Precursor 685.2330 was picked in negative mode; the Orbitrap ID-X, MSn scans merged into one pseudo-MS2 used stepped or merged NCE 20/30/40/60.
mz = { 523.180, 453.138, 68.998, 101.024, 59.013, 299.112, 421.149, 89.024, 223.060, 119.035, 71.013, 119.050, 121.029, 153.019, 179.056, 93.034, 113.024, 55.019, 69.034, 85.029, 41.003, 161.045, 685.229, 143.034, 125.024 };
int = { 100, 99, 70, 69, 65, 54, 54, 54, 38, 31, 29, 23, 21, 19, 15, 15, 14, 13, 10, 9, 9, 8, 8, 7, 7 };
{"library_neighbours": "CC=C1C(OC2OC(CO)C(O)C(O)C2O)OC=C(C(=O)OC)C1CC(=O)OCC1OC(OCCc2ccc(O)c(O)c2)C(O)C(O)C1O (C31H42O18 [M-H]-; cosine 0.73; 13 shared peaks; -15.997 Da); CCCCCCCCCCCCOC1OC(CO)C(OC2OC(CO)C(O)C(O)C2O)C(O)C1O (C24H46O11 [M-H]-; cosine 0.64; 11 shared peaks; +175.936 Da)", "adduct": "[M-H]-", "formula": "C31H42O17", "fragments": "523.180 C25H31O12-; 453.138 C21H25O11-; 421.149 C21H25O9-; 299.112 C14H19O7-; 101.024 C4H5O3-; 89.024 C3H5O3-; 68.998 C3HO2-; 59.013 C2H3O2-", "rdbe": "11", "class": "Lipids and lipid-like molecules > Saccharolipids", "np_class": "Terpenoids; Monoterpenoids; Secoiridoid monoterpenoids", "name": "Nuezhenide", "smiles": "CC=C1C(OC2OC(CO)C(O)C(O)C2O)OC=C(C(=O)OC)C1CC(=O)OCC1OC(OCCc2ccc(O)cc2)C(O)C(O)C1O"}
